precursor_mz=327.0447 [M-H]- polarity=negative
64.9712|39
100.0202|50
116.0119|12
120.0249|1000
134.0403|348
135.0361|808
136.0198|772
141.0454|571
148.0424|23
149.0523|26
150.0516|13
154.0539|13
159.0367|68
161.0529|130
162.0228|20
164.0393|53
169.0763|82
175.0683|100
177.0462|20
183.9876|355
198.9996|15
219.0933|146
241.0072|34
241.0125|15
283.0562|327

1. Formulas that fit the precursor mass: C13H13FN2O5S (-2.9 ppm), C18H14Cl2N2 (-4.4 ppm), C8H11ClF2N6O4 (+6.5 ppm), C19H14ClFS (+9.4 ppm); 101 CHNOPSFCl formulas within 10 ppm
2. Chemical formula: C13H13FN2O5S
3. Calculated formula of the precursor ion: C13H12FN2O5S-
4. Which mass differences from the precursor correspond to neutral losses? CO2 (carbon dioxide) to 283.0562
5. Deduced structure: N#Cc1ccc(S(=O)(=O)N2CCOCC2CC(=O)O)cc1F
6. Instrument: Bruker timsTOF Pro 2
7. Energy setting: 40 eV
8. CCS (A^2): 165.3
